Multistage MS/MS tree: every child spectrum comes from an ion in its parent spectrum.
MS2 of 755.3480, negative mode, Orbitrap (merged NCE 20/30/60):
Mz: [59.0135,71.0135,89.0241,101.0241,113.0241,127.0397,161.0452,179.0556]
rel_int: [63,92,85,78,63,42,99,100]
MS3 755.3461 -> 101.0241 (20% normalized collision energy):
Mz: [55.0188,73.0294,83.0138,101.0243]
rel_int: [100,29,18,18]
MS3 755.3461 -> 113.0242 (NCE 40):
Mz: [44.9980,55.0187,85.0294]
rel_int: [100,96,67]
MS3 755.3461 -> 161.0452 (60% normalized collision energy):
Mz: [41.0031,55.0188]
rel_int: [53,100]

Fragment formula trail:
C37H55O16- -(C33H50O13)-> C4H5O3-
C37H55O16- -(C32H50O13)-> C5H5O3-
C37H55O16- -(C31H46O11)-> C6H9O5-
ADDUCT	[M+HCOO]-
FORMULA	C36H54O14
CLASS	Steroid lactones
NAME	Boivinide A
SMILES	COC1C(O)C(OC2CCC3(C=O)C(CCC4C3CCC3(C)C(C5=CC(=O)OC5)CCC43O)C2)OC(C)C1OC1OC(CO)C(O)C(O)C1O
REPORTED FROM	Strophanthus boivinii, Apocynum cannabinum
